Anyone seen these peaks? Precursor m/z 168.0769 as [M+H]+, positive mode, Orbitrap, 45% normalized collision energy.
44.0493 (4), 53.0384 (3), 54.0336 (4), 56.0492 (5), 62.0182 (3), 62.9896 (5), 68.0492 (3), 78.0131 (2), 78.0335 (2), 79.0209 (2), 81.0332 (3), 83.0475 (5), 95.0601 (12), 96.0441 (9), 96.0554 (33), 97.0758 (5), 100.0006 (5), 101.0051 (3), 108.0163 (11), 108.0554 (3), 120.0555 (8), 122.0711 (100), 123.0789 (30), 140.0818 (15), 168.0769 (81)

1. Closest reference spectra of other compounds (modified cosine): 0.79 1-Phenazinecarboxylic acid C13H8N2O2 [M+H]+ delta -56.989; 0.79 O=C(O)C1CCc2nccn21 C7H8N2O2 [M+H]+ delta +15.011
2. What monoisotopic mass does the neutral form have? 167.0695
3. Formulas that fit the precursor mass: C7H9N3O2 (+0.9 ppm)
4. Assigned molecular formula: C7H9N3O2
5. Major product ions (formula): 140.0818 C6H10N3O+, 123.0789 C6H9N3+, 122.0711 C6H8N3+, 120.0555 C6H6N3+, 96.0554 C4H6N3+, 95.0601 C5H7N2+, 83.0475 C3H5N3+, 53.0384 C4H5+
6. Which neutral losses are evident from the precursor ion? CO (carbon monoxide) to 140.0818; CH2O2 (formic acid (or H2O + CO)) to 122.0711
7. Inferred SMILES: O=C(O)C1CCCc2ncnn21
